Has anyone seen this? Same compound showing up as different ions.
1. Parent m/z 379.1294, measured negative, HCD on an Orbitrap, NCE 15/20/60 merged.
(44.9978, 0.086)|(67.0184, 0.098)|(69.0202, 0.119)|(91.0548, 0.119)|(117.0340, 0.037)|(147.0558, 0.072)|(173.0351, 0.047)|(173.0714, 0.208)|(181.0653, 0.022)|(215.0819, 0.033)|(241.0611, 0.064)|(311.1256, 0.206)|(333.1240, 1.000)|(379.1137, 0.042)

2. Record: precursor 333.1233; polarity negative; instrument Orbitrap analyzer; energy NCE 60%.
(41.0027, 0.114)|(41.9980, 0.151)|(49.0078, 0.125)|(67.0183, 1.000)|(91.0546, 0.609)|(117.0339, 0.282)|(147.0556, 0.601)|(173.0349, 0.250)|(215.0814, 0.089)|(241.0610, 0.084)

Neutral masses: 334.1312 from 379.1294 as [M+HCOO]-, 334.1306 from 333.1233 as [M-H]-.
{"formula": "C20H18N2O3", "fragments": "from the [M+HCOO]- precursor, 333.1240 C20H17N2O3-, 173.0714 C10H9N2O-, 147.0558 C8H7N2O-, 91.0548 C7H7-, 67.0184 C4H3O-", "smiles": "Cc1ccc(NC(=O)c2ccco2)cc1NC(=O)Cc1ccccc1"}
